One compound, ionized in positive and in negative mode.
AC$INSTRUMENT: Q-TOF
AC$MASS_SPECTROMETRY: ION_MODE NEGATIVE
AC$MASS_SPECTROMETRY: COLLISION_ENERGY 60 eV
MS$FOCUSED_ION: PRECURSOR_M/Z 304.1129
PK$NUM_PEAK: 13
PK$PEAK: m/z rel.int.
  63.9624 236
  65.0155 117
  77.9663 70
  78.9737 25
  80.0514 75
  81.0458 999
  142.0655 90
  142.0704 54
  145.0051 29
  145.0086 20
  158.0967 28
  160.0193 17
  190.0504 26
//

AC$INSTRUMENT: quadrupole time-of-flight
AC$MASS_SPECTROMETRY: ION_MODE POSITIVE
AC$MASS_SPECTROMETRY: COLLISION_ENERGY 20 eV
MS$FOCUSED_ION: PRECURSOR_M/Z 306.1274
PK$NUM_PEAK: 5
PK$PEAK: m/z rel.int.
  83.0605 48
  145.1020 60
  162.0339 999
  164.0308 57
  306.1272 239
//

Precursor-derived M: 305.1202 from 304.1129 as [M-H]-, 305.1201 from 306.1274 as [M+H]+.
formula: C15H19N3O2S
fragments: from the [M-H]- precursor, 81.0458 C4H5N2-; 77.9663 NO2S-; 65.0155 C3HN2-; 63.9624 O2S-
smiles: Cn1cc(S(=O)(=O)NC2CC(C)(C)c3ccccc32)cn1
